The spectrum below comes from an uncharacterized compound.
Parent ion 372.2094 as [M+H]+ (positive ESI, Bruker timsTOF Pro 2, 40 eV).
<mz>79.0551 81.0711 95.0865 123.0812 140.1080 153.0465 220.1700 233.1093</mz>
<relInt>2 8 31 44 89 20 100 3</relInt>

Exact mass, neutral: 371.2009. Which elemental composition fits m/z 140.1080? C8H14NO+. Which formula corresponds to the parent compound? C21H26FN3O2. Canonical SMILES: O=C(NC1CCC(Nc2nc3cc(F)ccc3o2)CC1)C12CCC(CC1)C2.
